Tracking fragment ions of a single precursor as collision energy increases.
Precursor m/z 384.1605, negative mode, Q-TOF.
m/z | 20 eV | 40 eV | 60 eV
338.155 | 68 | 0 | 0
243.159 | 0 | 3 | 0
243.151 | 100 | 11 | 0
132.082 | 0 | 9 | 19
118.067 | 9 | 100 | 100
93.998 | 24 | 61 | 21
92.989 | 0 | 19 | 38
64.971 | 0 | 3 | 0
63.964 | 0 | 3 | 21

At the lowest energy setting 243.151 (C15H19N2O-) is the base peak; at the highest, 118.067 (C8H8N-) is.
What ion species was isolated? [M+HCOO]-. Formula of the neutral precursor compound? C16H25N3O3S. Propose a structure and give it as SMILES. CNS(=O)(=O)Cc1ccc(CNC(=O)NC2CCCCC2)cc1.
